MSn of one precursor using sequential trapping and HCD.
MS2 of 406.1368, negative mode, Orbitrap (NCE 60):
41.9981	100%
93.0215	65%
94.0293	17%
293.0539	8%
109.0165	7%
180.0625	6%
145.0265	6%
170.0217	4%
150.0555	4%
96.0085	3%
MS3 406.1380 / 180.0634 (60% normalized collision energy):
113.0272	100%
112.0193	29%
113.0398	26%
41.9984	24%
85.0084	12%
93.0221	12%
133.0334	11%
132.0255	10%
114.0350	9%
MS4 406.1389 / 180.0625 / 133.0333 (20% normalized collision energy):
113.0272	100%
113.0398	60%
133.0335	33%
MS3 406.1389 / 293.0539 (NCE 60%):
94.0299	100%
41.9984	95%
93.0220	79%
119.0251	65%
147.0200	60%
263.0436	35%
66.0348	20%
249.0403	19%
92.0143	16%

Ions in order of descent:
C20H19F3N3O3-, minus C10H11FN2O3 gives C10H8F2N-
C20H19F3N3O3-, minus C6H11NO gives C14H8F3N2O2-
{"adduct": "[M-H]-", "formula": "C20H20F3N3O3", "smiles": "CC(C)Oc1cncc(C(=O)N2CCNC(=O)C2c2ccc(C(F)(F)F)cc2)c1"}
